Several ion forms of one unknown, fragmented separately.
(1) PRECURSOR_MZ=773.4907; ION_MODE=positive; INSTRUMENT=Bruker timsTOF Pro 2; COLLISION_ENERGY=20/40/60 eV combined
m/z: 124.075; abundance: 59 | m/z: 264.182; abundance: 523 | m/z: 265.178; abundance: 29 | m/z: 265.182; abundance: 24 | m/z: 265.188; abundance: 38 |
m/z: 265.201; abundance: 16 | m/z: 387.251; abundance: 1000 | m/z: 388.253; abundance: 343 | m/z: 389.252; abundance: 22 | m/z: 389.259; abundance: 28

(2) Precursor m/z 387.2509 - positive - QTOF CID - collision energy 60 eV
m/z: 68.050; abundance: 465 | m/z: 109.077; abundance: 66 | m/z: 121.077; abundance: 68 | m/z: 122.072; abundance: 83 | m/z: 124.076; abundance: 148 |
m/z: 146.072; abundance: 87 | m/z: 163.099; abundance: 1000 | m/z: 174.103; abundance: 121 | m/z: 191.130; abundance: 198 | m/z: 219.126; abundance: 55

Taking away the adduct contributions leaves 386.2417 from 773.4907 as [2M+H]+; 386.2436 from 387.2509 as [M+H]+.
1. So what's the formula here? C20H30N6O2
2. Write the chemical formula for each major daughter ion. from the [M+H]+ precursor, 191.130 C10H15N4+; 174.103 C10H12N3+; 163.099 C8H11N4+; 124.076 C7H10NO+; 68.050 C4H6N+
3. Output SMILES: CCc1onc(C)c1CNC1CCN(c2nc(C(=O)N(C)C)nc(C)c2C)C1
